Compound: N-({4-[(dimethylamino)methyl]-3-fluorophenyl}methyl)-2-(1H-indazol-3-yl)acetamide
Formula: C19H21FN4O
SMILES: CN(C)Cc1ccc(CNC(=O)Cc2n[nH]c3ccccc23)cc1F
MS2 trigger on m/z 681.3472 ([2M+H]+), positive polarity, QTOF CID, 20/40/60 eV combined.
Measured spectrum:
131.0599 (rel. 3) (C8H7N2+) | 279.0927 (rel. 3) (C17H12FN2O+) |
341.1777 (rel. 100) (C19H22FN4O+)
CCS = 238.7
